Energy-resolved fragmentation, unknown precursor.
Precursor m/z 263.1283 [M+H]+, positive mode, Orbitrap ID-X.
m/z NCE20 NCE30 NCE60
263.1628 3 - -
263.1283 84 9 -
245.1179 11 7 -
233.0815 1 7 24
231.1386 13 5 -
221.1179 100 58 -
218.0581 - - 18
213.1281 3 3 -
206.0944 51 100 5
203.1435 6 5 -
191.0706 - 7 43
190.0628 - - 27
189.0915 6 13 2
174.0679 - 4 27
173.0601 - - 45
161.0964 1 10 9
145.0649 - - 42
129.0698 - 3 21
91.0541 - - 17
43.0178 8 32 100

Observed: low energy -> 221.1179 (C13H17O3+) base peak; high energy -> 43.0178 (C2H3O+) base peak.
- Main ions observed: 245.1179 C15H17O3+; 233.0815 C13H13O4+; 231.1386 C15H19O2+; 221.1179 C13H17O3+; 218.0581 C12H10O4+; 206.0944 C12H14O3+; 191.0706 C11H11O3+; 190.0628 C11H10O3+
- Molecular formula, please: C15H18O4
- Which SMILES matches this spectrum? COc1cc(C(C)=O)c(OC)c2c1OC(C)(C)C=C2
